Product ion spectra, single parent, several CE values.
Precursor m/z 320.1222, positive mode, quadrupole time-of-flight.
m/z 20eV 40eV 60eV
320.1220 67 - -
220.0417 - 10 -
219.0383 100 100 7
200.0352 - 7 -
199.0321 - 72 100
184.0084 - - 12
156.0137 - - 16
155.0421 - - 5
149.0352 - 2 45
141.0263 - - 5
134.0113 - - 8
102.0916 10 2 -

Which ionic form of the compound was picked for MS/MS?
[M+H]+
Formula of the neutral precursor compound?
C13H16F3N3O3
Elucidated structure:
COc1cc(C(F)(F)F)ncc1NC(=O)N1CCOCC1C
